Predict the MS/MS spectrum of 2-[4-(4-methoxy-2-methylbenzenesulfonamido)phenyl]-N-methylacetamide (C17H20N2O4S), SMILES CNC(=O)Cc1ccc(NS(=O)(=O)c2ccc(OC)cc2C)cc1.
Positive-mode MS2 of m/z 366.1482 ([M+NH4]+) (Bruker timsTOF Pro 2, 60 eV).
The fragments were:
166.071 5
164.096 2
138.091 8
137.054 6
121.065 12
106.073 15
106.068 50
106.065 100
106.042 16
92.049 12
91.065 6
91.055 13
78.041 4
65.041 7
CCS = 186.6
